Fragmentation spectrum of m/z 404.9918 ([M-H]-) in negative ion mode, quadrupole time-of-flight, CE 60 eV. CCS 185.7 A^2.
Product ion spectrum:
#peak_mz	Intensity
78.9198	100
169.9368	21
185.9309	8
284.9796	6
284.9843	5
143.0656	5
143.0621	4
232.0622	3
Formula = C17H15BrN2O3S
Smiles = CCOc1cc(S(=O)(=O)Nc2cnc3ccccc3c2)ccc1Br
Name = 4-bromo-3-ethoxy-N-(quinolin-3-yl)benzene-1-sulfonamide
